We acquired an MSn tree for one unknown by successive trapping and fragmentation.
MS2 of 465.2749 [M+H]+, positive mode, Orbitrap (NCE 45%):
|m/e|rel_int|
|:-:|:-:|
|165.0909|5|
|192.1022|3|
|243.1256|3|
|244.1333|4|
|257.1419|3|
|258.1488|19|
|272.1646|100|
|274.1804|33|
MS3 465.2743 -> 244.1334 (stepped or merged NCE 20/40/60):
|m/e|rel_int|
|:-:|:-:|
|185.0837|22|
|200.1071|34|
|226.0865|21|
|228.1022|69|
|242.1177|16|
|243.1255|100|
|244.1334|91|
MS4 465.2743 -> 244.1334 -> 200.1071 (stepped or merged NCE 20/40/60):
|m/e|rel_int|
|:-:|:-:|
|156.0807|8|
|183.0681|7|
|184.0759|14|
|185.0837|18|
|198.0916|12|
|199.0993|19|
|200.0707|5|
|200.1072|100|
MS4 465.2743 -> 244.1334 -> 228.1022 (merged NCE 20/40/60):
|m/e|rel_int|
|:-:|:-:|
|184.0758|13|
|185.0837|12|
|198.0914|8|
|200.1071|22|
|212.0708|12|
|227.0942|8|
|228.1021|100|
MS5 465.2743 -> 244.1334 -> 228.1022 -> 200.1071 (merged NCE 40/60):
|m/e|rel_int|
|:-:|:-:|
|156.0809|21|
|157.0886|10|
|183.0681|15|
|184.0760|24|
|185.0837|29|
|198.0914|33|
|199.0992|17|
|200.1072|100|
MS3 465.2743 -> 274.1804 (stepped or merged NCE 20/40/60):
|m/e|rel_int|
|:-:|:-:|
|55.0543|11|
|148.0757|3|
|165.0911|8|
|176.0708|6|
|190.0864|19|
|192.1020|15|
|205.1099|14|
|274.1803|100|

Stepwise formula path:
C28H37N2O4+ -(C13H19NO2)-> C15H18NO2+ -(C2H4O)-> C13H14NO+
C28H37N2O4+ -(C13H19NO2)-> C15H18NO2+ -(CH4)-> C14H14NO2+ -(CO)-> C13H14NO+
C28H37N2O4+ -(C11H13NO2)-> C17H24NO2+
Composition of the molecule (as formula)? C28H36N2O4. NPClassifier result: Alkaloids; Tyrosine alkaloids. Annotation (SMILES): CCC1CN2CCc3cc(OC)c(OC)cc3C2CC1CC1=NCCc2cc(O)c(OC)cc21. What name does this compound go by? Psychotrine. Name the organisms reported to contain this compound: Alangium salviifolium, Alangium lamarckii, Pogonopus speciosus, among others.
